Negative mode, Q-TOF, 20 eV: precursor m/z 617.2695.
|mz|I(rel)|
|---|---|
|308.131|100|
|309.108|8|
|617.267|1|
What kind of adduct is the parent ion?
[2M-H]-
From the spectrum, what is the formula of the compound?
C16H20FNO4
Annotated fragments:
308.131 C16H19FNO4-
From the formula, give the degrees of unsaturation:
7
